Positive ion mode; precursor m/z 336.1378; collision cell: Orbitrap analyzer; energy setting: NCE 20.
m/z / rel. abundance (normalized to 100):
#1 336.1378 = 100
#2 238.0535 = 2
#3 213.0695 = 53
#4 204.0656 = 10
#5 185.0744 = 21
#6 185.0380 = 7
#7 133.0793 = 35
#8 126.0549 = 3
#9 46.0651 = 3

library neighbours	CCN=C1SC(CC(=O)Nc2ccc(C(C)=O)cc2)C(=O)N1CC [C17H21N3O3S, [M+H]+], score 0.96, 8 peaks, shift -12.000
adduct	[M+H]+
neutral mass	335.1304
candidate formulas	C14H15F2N7O (-0.3 ppm), C16H21N3O3S (+0.5 ppm), C16H18F5NO (-1.0 ppm), C11H24F2NO6P (-1.2 ppm); 31 CHNOPSFCl formulas within 5 ppm
formula	C16H21N3O3S
fragments	213.0695 C9H13N2O2S+, 185.0744 C8H13N2OS+, 133.0793 C5H13N2S+
smiles	CCN=C1SC(C(=O)Nc2ccccc2OC)CC(=O)N1CC
